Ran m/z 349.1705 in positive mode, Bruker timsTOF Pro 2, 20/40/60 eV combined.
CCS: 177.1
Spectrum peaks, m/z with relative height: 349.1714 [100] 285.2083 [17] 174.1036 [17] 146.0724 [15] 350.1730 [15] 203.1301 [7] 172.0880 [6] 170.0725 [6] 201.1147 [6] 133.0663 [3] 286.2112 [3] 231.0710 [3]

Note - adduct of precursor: [M+H]+. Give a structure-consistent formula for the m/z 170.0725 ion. C10H8N3+. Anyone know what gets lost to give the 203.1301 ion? C6H10O2S. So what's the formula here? C17H24N4O2S. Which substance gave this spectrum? 1-{[1-(propan-2-yl)cyclopropyl]sulfonyl}-3-{[1,2,4]triazolo[4,3-a]pyridin-3-yl}piperidine. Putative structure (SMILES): CC(C)C1(S(=O)(=O)N2CCCC(c3nnc4ccccn34)C2)CC1.
